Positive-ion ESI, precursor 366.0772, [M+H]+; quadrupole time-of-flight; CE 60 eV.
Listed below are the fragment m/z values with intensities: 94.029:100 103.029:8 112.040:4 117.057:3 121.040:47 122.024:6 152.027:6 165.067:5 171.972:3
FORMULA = C17H17Cl2N3O2
SMILES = c1ccc(=O)[nH]c1C(=O)N1CCN(c2cc(Cl)ccc2Cl)CC1C
